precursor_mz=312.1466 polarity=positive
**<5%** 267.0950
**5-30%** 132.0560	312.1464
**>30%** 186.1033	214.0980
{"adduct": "[M+H]+", "formula": "C16H17N5O2", "smiles": "Cc1cc(NC(=O)C2CCN(c3ncccc3C#N)CC2)no1", "name": "1-(3-cyanopyridin-2-yl)-N-(5-methyl-1,2-oxazol-3-yl)piperidine-4-carboxamide", "instrument": "Bruker timsTOF Pro 2", "collision_energy": "20 eV", "ccs": "169.8"}
